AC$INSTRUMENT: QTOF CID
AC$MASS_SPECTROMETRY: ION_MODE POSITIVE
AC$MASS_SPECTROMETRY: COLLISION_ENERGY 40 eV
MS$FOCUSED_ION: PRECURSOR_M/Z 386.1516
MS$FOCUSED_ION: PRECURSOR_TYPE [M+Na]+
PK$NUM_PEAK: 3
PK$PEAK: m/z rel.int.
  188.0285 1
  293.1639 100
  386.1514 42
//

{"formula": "C18H25N3O3S", "groups": "amide; sulfonamide; benzene ring; piperidine", "smiles": "CNS(=O)(=O)N1CCC(C(=O)N2CC3CCC2c2ccccc23)CC1", "name": "4-[(1S,8S)-9-azatricyclo[6.2.2.0,2,7]dodeca-2,4,6-triene-9-carbonyl]-N-methylpiperidine-1-sulfonamide"}
